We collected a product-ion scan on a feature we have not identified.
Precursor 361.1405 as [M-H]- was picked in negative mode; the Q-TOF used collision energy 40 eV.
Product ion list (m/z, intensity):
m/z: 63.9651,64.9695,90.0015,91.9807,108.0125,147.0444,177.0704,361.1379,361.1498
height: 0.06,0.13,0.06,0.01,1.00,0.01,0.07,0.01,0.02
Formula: C16H24F2N2O3S
Groups: tertiary amine; sulfonamide; benzene ring; pyrrolidine
Name: 1-{[4-(difluoromethoxy)-3,5-dimethylphenyl]methyl}-N-ethylpyrrolidine-3-sulfonamide
Smiles: CCNS(=O)(=O)C1CCN(Cc2cc(C)c(OC(F)F)c(C)c2)C1
